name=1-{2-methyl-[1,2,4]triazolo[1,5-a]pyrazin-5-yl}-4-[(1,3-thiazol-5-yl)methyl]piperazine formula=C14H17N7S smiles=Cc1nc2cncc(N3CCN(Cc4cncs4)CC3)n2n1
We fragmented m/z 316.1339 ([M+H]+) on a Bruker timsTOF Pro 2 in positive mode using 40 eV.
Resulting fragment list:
- 98.007:100
- 176.094:34
- 217.120:29
- 162.079:26
- 123.071:15
- 135.067:15
- 148.077:13
- 231.136:12
- 203.105:9
- 122.060:9
- 149.070:9
- 136.088:8
- 149.083:7
- 190.109:6
- 134.060:5
- 202.109:5
